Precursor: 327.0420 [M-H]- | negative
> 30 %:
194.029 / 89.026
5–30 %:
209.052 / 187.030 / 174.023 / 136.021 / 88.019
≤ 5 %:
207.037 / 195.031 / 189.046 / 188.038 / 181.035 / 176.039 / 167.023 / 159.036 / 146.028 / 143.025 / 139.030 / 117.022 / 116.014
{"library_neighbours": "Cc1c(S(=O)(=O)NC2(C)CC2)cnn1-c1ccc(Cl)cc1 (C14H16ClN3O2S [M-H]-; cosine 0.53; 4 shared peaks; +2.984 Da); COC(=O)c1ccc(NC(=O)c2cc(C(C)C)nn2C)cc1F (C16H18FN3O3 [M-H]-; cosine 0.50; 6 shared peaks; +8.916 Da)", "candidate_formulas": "C11H18ClFN2O2S2 (+3.2 ppm), C11H12F4N2O3S (-3.7 ppm), C9H14FN2O8P (+6.4 ppm), C12H10F6N2S (+7.3 ppm), C16H12N2O4S (-7.6 ppm); 105 CHNOPSFCl formulas within 10 ppm", "formula": "C11H12F4N2O3S", "fragments": "209.052 C10H7F2N2O-, 136.021 C7H3FNO-, 88.019 C6H2N-", "groups": "amide; aniline nitrogen; sulfonamide; benzene ring; trifluoromethyl; aryl fluoride", "smiles": "CN(CC(F)(F)F)C(=O)c1ccc(F)c(NS(C)(=O)=O)c1", "instrument": "Bruker timsTOF Pro 2", "collision_energy": "60 eV", "ccs": "165.2"}
